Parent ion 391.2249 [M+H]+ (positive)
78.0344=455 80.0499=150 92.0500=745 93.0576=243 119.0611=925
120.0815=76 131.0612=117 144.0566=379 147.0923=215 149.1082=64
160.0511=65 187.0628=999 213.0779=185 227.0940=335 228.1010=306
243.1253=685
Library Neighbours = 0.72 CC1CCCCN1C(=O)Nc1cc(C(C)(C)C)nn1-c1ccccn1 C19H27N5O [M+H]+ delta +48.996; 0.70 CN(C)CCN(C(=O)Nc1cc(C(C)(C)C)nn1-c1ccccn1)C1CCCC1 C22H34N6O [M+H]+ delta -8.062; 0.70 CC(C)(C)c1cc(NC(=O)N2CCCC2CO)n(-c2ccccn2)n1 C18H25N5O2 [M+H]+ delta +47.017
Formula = C22H26N6O
Precursor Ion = C22H27N6O+
Fragments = 243.1253 C13H15N4O+, 187.0628 C9H7N4O+, 119.0611 C7H7N2+, 92.0500 C6H6N+, 78.0344 C5H4N+
Smiles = CC(C)(C)c1cc(NC(=O)N(Cc2ccncc2)C2CC2)n(-c2ccccn2)n1
Name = 3-[3-tert-butyl-1-(pyridin-2-yl)-1H-pyrazol-5-yl]-1-cyclopropyl-1-[(pyridin-4-yl)methyl]urea
Instrument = Bruker timsTOF Pro 2
Collision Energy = 60 eV
Ccs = 210.0
